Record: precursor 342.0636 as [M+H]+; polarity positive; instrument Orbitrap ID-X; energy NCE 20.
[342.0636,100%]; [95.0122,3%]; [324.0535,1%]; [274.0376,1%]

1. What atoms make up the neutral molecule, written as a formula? C17H12ClN3O3
2. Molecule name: N-[3-chloro-4-(2-furoylamino)phenyl]nicotinamide
3. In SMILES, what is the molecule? O=C(Nc1ccc(NC(=O)c2ccco2)c(Cl)c1)c1cccnc1
